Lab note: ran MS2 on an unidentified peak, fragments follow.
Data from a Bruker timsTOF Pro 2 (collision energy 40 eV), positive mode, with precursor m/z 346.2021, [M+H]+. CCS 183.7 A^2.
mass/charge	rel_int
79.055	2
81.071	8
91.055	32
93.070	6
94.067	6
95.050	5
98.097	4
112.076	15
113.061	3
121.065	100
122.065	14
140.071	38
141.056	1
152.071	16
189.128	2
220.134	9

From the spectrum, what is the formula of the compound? C20H27NO4. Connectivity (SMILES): c1(OC)ccccc1C1(CNC(=O)C2CCC(C(=O)O)C2)CCCC1. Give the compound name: rac-(1R,3S)-3-({[1-(2-methoxyphenyl)cyclopentyl]methyl}carbamoyl)cyclopentane-1-carboxylic acid.
